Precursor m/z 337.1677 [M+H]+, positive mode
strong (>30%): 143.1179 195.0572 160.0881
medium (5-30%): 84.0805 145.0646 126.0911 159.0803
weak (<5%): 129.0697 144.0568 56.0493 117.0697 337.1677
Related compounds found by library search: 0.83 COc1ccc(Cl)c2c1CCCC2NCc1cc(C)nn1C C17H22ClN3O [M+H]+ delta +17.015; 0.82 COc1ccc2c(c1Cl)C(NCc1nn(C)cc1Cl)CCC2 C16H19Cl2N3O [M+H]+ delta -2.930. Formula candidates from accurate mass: C18H25ClN2O2 (-0.1 ppm), C14H26FN2O4P (-3.0 ppm), C10H23F3N4O5 (-4.9 ppm); 20 CHNOPSFCl formulas within 5 ppm. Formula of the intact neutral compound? C18H25ClN2O2. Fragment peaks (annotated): 195.0572 C11H12ClO+, 145.0646 C10H9O+, 143.1179 C7H15N2O+, 126.0911 C7H12NO+, 84.0805 C5H10N+. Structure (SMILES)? COc1ccc2c(c1Cl)C(NC1CCN(C(C)=O)CC1)CCC2. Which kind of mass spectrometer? Orbitrap ID-X. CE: NCE 15/20/60 merged.
